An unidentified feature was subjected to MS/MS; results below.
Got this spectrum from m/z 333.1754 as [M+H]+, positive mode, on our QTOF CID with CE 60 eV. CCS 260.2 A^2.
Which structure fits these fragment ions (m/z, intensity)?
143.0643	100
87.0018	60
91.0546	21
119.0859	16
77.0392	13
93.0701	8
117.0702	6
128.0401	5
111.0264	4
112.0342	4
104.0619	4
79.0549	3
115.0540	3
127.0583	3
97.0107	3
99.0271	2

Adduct [M+H]+ -> M = 333.1754 - 1.0073 = 332.1681 Da
Elemental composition C17H24N4OS (+3.1 ppm, RDBE 8), picked from 35 formulas within 10 ppm.
Consistent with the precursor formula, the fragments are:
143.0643 C6H11N2S+, loss of C11H14N2O
128.0401 C5H8N2S+, loss of C12H17N2O
119.0859 C9H11+, loss of C8H14N4OS
117.0702 C9H9+, loss of C8H16N4OS
104.0619 C8H8+, loss of C9H17N4OS
93.0701 C7H9+, loss of C10H16N4OS
91.0546 C7H7+, loss of C10H18N4OS; benzyl/tropylium
87.0018 C2H3N2S+, loss of C15H22N2O
77.0392 C6H5+, loss of C11H20N4OS; phenyl
It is 3-[(5-tert-butyl-1,3,4-thiadiazol-2-yl)methyl]-1-[2-(2-methylphenyl)ethyl]urea, C17H24N4OS; SMILES string Cc1ccccc1CCNC(=O)NCc1nnc(C(C)(C)C)s1.
